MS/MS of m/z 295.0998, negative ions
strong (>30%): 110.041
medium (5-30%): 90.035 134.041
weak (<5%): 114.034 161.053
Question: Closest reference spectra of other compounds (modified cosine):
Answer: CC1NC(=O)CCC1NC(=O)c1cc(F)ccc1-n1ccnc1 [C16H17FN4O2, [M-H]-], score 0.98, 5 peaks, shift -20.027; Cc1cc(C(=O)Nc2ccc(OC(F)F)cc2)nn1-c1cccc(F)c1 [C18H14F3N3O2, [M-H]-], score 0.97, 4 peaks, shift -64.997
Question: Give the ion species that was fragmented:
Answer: [M-H]-
Question: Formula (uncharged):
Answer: C16H13FN4O
Question: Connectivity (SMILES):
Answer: c1(C)cncc(NC(=O)c2ccn(-c3ccc(F)cc3)n2)c1
Question: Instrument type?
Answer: Bruker timsTOF Pro 2
Question: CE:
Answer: 60 eV
Question: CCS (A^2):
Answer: 176.3
